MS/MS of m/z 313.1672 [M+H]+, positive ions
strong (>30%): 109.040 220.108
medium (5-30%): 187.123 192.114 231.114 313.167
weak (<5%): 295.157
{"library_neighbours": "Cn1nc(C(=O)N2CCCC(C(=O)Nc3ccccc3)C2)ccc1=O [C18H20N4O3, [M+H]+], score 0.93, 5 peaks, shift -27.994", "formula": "C17H20N4O2", "smiles": "Cn1cc(C(=O)N2CCCC(C(=O)Nc3ccccc3)C2)cn1", "name": "1-(1-methyl-1H-pyrazole-4-carbonyl)-N-phenylpiperidine-3-carboxamide", "instrument": "Bruker timsTOF Pro 2", "collision_energy": "20 eV", "ccs": "177.6"}
